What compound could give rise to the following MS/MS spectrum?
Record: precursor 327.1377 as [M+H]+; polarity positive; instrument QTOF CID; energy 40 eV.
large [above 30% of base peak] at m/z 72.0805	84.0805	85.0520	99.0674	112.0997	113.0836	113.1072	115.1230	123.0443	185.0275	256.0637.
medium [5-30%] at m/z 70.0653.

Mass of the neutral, [M+H]+ basis: 327.1377 - 1.0073 = 326.1304 Da
Candidate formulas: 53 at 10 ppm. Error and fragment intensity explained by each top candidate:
C13H16F2N6O2 +0.4 ppm, 100%
C15H22N2O4S +1.2 ppm, 100%
C10H23ClN6O2S +3.8 ppm, 100%
C9H23N6O3PS +4.4 ppm, 100%
Fragments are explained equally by C15H22N2O4S and C13H16F2N6O2; identified formula C15H22N2O4S (+1.2 ppm, RDBE 6).
Given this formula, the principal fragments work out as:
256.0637 C11H14NO4S+, loss of C4H9N
185.0275 C8H9O3S+, loss of C7H14N2O
123.0443 C7H7O2+, loss of C8H16N2O2S
115.1230 C6H15N2+, loss of C9H8O4S
112.0997 C6H12N2+, loss of C9H11O4S
85.0520 C4H7NO+, loss of C11H16NO3S
72.0805 C4H10N+, loss of C11H13NO4S
Q: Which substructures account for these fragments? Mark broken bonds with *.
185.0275 *COc1cccc(S(C)(=O)=O)c1
115.1230 *N1CCN(C)CC1C
112.0997 *N1CCN(C)CC1C
Compound: O=C(COc1cccc(S(C)(=O)=O)c1)N1CCN(C)CC1C; Formula: C15H22N2O4S
